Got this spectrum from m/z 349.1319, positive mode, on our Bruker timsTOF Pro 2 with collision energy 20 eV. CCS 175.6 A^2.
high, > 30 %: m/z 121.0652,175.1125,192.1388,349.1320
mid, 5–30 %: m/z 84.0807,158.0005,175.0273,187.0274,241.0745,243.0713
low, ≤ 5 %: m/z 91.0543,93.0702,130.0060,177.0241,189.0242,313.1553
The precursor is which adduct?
[M+H]+
Formula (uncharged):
C18H21ClN2O3
What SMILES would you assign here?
COc1ccccc1CC1CCCN1C(=O)Cc1c(C)noc1Cl
Any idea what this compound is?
2-(5-chloro-3-methyl-1,2-oxazol-4-yl)-1-{2-[(2-methoxyphenyl)methyl]pyrrolidin-1-yl}ethan-1-one
